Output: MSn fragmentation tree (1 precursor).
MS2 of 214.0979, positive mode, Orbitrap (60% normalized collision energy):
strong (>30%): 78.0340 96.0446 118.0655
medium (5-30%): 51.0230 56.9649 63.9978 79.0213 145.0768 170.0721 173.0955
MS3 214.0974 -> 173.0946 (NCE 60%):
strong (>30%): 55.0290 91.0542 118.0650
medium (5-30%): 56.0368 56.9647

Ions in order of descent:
C12H12N3O+ -(C2HO)-> C10H11N3+
{"adduct": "[M+H-H2O]+", "formula": "C12H13N3O2", "name": "5-(propan-2-yl)-1-(pyridin-2-yl)-1H-pyrazole-3-carboxylic acid", "smiles": "CC(C)c1cc(C(=O)O)nn1-c1ccccn1"}
